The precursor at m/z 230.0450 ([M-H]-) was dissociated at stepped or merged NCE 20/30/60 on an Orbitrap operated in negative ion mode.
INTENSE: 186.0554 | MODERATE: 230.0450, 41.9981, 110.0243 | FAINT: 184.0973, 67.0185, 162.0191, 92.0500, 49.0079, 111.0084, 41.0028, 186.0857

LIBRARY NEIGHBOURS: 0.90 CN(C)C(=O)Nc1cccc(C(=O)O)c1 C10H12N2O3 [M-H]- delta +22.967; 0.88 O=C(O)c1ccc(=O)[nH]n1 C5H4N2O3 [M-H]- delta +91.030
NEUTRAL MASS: 231.0532
FORMULA: C12H9NO4
FRAGMENTS: 186.0554 C11H8NO2-; 162.0191 C8H4NO3-; 110.0243 C5H4NO2-; 67.0185 C4H3O-; 41.9981 CNO-
DIAGNOSTIC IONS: 41.9981 = cyanate
NAME: 3-(furan-2-amido)benzoic acid
SMILES: O=C(O)c1cccc(NC(=O)c2ccco2)c1
